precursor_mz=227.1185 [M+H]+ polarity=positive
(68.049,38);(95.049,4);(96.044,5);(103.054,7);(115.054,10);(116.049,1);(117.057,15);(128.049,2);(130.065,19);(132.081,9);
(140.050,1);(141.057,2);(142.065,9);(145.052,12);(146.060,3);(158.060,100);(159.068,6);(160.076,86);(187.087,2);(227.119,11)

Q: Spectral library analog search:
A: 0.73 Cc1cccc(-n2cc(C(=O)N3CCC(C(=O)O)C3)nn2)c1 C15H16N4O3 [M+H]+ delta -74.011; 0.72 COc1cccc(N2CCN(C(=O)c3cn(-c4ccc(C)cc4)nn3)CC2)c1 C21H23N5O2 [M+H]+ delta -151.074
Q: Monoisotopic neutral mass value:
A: 226.1106
Q: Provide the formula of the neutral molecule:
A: C14H14N2O
Q: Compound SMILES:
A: C#CCN(C)Cc1ccc(O)c2ncccc12
Q: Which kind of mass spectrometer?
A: Orbitrap ID-X
Q: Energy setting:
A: merged NCE 20/30/60
